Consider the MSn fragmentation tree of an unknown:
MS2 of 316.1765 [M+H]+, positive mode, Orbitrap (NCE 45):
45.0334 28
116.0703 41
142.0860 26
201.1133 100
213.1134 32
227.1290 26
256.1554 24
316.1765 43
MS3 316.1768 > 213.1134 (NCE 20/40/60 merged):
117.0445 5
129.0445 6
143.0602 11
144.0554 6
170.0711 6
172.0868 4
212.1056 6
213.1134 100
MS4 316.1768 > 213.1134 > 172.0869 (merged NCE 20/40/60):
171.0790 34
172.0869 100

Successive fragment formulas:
C16H22N5O2+ -(C4H9NO2)-> C12H13N4+ -(C2H3N)-> C10H10N3+
1. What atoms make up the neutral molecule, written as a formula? C16H21N5O2
2. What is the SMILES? COCC(=O)N1CCN(c2cc(-n3cccc3)nc(C)n2)CC1
